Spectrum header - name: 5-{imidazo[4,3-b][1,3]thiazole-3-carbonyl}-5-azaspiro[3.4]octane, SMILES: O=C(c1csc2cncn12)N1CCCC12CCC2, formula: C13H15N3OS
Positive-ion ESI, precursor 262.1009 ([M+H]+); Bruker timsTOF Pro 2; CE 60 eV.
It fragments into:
(68.9798, 45); (95.9906, 100); (98.0062, 81); (106.0655, 32) (C7H8N+); (116.0496, 43); (123.0013, 44) (C5H3N2S+); (151.0869, 37); (161.0711, 73)
